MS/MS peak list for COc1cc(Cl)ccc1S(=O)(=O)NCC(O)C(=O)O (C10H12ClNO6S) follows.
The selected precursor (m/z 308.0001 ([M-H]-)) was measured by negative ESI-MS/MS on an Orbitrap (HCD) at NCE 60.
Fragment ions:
- Big peaks: 77.9651 [NO2S-], 140.9983, 187.9574 [C6H3ClNO2S-], 219.9837 [C7H7ClNO3S-]
- Mid-size peaks: 78.9729 [HNO2S-], 79.9808 [H2NO2S-], 126.0112, 141.9822
- Small peaks: 61.9701 [NOS-], 63.9620 [O2S-], 126.9952 [C6H4ClO-], 189.9731 [C6H5ClNO2S-]
